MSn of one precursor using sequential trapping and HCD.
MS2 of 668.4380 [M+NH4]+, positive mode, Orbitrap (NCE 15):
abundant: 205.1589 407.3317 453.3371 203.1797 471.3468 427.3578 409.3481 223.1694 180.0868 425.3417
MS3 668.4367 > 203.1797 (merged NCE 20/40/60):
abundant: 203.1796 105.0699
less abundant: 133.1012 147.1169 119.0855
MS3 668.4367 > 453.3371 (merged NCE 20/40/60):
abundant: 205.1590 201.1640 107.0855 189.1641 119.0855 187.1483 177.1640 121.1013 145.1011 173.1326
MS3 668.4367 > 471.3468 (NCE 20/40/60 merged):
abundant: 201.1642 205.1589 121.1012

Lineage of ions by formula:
C36H62NO10+ -(C21H39NO10)-> C15H23+
C36H62NO10+ -(C6H17NO7)-> C30H45O3+
C36H62NO10+ -(C6H15NO6)-> C30H47O4+
FORMULA	C36H58O10
CLASS	Triterpenoids
SMILES	CC1(C)CCC2(C(=O)OC3OC(CO)C(O)C(O)C3O)CCC3(C)C(=CCC4C5(C)CC(O)C(O)C(C)(C)C5CCC43C)C2C1O
NAME	Arjunetin
